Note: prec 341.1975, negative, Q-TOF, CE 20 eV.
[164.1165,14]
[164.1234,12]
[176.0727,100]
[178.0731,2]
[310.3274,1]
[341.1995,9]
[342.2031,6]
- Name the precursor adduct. [M-H]-
- Possible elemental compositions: C19H26N4O2 (-2.3 ppm), C17H25F3N4 (+4.8 ppm), C15H22N10 (+5.5 ppm); 33 CHNOPSFCl formulas within 10 ppm
- Proposed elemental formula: C19H26N4O2
- Top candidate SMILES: n1(C2CCCCC2)nccc1NC(=O)NC(CO)Cc1ccccc1
